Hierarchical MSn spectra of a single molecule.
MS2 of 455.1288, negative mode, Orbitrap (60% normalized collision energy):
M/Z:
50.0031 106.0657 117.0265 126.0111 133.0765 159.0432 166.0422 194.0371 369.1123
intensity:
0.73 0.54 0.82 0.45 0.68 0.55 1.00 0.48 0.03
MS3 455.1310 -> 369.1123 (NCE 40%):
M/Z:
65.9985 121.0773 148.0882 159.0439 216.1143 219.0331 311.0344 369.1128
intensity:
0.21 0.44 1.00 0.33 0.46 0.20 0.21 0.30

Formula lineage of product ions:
C20H22ClF2N4O4- -(CH4F2O2)-> C19H18ClN4O2-
Which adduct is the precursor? [M+HCOO]-
Chemical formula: C19H21ClF2N4O2
Structure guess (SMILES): CC(C)Cn1ncc(C(=O)NC2CCN(c3ccc(Cl)cc3)C2=O)c1C(F)F
Give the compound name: N-[1-(4-chlorophenyl)-2-oxopyrrolidin-3-yl]-5-(difluoromethyl)-1-(2-methylpropyl)-1H-pyrazole-4-carboxamide
